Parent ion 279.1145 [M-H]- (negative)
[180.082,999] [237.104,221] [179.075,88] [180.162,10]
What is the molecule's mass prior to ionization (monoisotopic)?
280.1212
Which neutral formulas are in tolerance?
C17H16N2O2 (+2.1 ppm), C7H17FN8OS (-4.4 ppm), C9H21ClN6S (-6.8 ppm); 24 CHNOPSFCl formulas within 10 ppm
What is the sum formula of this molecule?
C17H16N2O2
Which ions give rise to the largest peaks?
237.104 C15H13N2O-; 180.082 C13H10N-; 179.075 C13H9N-
What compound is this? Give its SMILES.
CC(=O)NCC(=O)Nc1ccc2c(c1)Cc1ccccc1-2
Instrument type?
Bruker timsTOF Pro 2
Collision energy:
40 eV
Collision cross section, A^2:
172.9
